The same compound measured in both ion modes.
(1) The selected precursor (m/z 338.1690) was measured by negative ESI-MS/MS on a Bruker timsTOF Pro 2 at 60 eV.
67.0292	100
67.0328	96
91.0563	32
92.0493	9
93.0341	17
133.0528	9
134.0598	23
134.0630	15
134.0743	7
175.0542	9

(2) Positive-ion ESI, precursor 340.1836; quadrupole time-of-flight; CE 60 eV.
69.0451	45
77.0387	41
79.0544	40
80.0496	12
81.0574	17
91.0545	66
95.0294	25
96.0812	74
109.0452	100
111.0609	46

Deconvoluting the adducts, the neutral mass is 339.1763 from 338.1690 as [M-H]-, 339.1763 from 340.1836 as [M+H]+.
FORMULA	C17H23F2N3O2
FRAGMENTS	from the [M-H]- precursor, 134.0598 C8H8NO-, 133.0528 C8H7NO-, 93.0341 C6H5O-, 92.0493 C6H6N-, 67.0292 C3H3N2-
SMILES	O=C(NC1CC(Cn2ccnc2)CC1O)C1CC2(C1)CC(F)(F)C2
